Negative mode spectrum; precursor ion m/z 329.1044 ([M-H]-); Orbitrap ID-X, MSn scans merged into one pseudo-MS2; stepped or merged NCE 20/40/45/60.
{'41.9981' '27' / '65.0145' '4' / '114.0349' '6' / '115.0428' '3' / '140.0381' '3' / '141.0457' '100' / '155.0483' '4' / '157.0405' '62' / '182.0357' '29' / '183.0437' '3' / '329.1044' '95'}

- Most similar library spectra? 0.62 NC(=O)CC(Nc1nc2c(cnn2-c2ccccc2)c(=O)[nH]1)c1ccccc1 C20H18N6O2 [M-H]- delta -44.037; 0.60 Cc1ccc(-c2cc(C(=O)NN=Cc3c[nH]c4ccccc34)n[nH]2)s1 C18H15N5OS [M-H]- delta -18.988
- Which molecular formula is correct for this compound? C19H14N4O2
- Product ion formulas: 182.0357 C10H4N3O-; 155.0483 C9H5N3-; 114.0349 C8H4N-
- Tentative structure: CCc1nc2cc(-c3noc(-c4cccc5[nH]ccc45)n3)ccc2o1
